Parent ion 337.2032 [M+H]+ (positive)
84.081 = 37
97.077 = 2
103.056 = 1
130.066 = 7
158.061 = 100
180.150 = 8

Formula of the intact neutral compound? C20H24N4O
Product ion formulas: 180.150 C10H18N3+; 158.061 C10H8NO+; 130.066 C9H8N+; 84.081 C5H10N+
Degrees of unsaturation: 11
What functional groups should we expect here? amide, benzene ring, indole, piperidine, pyrazole
Putative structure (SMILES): Cc1cc(C)n(C2CCCN(C(=O)c3c(C)[nH]c4ccccc34)C2)n1
Instrument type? Bruker timsTOF Pro 2
Collision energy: 40 eV
CCS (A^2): 179.9
